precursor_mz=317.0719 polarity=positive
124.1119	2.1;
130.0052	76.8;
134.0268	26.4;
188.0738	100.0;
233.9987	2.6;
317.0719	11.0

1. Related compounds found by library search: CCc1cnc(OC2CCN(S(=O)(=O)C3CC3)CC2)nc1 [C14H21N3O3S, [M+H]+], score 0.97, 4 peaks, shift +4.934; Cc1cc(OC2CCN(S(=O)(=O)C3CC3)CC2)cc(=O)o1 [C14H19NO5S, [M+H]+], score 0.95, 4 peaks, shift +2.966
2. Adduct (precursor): [M+H]+
3. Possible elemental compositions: C13H17ClN2O3S (-0.7 ppm), C8H18Cl2N6OS (+2.0 ppm), C13H15Cl2FN4 (-3.7 ppm); 40 CHNOPSFCl formulas within 5 ppm
4. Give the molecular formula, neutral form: C13H17ClN2O3S
5. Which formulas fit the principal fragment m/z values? 188.0738 C8H14NO2S+, 134.0268 C4H8NO2S+, 130.0052 C5H5ClNO+
6. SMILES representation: O=S(=O)(C1CC1)N1CCC(Oc2ccncc2Cl)CC1
7. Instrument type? Orbitrap ID-X
8. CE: NCE 15%
